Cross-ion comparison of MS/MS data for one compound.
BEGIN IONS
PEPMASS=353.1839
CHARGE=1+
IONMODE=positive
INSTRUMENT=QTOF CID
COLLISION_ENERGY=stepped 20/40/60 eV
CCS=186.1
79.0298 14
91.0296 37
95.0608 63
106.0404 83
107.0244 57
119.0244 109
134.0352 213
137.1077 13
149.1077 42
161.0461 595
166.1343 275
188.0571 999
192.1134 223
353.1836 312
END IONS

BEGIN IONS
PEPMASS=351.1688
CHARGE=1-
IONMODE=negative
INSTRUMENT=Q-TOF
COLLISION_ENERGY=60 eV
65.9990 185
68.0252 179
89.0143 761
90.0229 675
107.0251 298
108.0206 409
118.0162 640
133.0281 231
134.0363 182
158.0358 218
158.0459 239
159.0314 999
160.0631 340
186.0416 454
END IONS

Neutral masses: 352.1766 from 353.1839 as [M+H]+, 352.1761 from 351.1688 as [M-H]-.
Neutral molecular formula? C17H20N8O. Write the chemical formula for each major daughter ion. from the [M-H]- precursor, 186.0416 C8H4N5O-; 160.0631 C7H6N5-; 158.0459 C7H4N5-; 90.0229 C5H2N2-; 89.0143 C5HN2-. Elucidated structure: c1nc(-n2nccn2)ccc1NC(=O)N1CCC(Cc2cnn(C)c2)C1.
